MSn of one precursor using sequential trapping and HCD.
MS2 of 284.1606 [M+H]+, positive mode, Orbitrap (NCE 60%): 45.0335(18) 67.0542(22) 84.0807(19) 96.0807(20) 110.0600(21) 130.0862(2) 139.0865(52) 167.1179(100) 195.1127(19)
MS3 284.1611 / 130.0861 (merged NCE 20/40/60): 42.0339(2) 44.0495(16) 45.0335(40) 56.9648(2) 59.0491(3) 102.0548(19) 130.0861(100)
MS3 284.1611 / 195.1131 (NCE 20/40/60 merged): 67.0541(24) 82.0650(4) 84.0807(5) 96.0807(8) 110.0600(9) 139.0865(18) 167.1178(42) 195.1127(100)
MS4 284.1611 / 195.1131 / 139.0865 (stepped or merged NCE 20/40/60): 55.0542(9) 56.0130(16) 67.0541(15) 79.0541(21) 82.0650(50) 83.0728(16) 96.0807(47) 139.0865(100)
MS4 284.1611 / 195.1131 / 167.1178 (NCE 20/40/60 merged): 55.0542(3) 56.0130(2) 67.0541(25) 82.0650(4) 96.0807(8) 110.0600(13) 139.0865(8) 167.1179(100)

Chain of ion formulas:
C13H22N3O4+, minus C7H10N2O2 gives C6H12NO2+
C13H22N3O4+, minus C3H7NO2 gives C10H15N2O2+, minus C3H4O gives C7H11N2O+
C13H22N3O4+, minus C3H7NO2 gives C10H15N2O2+, minus CO gives C9H15N2O+
FORMULA: C13H21N3O4
SMILES: COCC(=O)NCCCN1C(=O)NC2(CCCC2)C1=O
